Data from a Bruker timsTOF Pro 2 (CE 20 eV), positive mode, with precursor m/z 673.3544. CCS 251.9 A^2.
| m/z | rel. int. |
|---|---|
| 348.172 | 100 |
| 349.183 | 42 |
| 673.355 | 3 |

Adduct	[2M+Na]+
Formula	C16H27N3O2S
